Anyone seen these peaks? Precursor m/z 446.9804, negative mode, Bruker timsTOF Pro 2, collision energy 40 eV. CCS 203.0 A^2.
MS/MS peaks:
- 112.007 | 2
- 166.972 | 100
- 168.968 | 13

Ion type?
[M-H]-
Which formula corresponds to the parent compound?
C20H14Cl2N2O2S2
State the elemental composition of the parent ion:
C20H13Cl2N2O2S2-
Assign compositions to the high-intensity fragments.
166.972 C8H4ClS-
Q: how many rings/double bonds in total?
14
Can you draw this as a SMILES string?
c12ccccc1c(Cl)c(C(=O)NCCNC(=O)c1sc3ccccc3c1Cl)s2
